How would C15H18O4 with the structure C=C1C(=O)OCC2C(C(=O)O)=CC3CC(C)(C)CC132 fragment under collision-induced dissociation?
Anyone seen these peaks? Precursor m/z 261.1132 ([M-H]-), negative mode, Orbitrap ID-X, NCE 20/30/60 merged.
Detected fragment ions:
261.1120 999
217.1227 822
173.1331 751
189.1281 104
165.0918 94
147.1175 63
157.1016 47
215.1070 27
